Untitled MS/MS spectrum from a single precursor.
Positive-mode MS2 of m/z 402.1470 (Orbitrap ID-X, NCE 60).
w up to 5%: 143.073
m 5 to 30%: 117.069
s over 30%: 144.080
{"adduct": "[M+H]+", "formula": "C20H23N3O4S", "groups": "amide, sulfonamide, benzene ring, indole", "smiles": "c12ccccc1[nH]cc2CCNS(=O)(=O)c1cc(NC(C)=O)ccc1OCC"}
